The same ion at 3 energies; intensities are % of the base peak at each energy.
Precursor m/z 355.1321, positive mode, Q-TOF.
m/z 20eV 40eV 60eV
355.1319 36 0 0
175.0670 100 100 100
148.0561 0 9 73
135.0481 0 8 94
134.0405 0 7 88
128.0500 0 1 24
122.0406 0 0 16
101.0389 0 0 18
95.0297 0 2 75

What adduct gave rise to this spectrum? [M+H]+. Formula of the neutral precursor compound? C17H15FN6O2. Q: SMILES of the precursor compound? Cn1c(=O)c2c(ncn2Cc2ccn(-c3cccc(F)c3)n2)n(C)c1=O.
